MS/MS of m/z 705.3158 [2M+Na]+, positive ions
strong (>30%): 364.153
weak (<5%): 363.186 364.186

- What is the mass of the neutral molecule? 341.1627
- Based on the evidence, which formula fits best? C20H23NO4
- Fragmentation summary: 364.153 C20H23NNaO4+
- MS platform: Bruker timsTOF Pro 2
- Energy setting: 20/40/60 eV combined
- CCS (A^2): 266.0
